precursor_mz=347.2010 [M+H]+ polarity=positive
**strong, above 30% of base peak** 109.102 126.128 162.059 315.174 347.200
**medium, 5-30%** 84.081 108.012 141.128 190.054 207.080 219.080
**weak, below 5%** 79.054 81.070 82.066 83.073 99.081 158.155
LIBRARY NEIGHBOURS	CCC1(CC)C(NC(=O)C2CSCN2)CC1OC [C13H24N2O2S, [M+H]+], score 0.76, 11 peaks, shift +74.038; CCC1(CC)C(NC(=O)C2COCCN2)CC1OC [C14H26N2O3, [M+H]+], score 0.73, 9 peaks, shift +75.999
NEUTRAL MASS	346.1926
FORMULA	C16H30N2O4S
FRAGMENTS	162.059 C6H12NO2S+, 126.128 C8H16N+, 109.102 C8H13+
RDBE	3
SMILES	CCC1(CC)C(NC(=O)C2CCCN(S(C)(=O)=O)C2)CC1OC
INSTRUMENT	Bruker timsTOF Pro 2
COLLISION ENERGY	stepped 20/40/60 eV
CCS	177.4
